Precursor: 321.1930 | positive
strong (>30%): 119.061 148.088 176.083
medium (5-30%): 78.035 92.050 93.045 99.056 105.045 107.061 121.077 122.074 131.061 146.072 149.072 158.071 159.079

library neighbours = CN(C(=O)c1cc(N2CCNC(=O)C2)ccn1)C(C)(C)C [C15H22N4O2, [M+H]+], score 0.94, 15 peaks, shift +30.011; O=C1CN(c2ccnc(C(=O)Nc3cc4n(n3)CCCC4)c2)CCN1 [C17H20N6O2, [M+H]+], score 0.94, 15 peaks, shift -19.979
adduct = [M+H]+
candidate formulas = C9H24N10OS (+0.6 ppm), C16H24N4O3 (+2.8 ppm), C16H32O2S2 (+4.2 ppm), C11H22F2N8O (-8.6 ppm); 19 CHNOPSFCl formulas within 10 ppm
formula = C16H24N4O3
groups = amide; lactam; methoxy; pyridine; piperazine
smiles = CCN(CC(C)OC)C(=O)c1cc(N2CCNC(=O)C2)ccn1
name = N-ethyl-N-(2-methoxypropyl)-4-(3-oxopiperazin-1-yl)pyridine-2-carboxamide
instrument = Bruker timsTOF Pro 2
collision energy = 60 eV
ccs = 179.6
